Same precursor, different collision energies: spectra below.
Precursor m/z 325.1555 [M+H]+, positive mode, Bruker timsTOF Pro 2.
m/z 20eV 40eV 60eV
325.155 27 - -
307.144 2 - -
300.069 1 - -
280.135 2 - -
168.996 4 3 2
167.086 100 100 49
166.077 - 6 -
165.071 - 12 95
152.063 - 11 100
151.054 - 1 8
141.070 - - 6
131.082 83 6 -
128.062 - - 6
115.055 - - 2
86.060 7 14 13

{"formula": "C19H20N2O3", "smiles": "NC(=O)C1CN(C(=O)C(c2ccccc2)c2ccccc2)CCO1"}
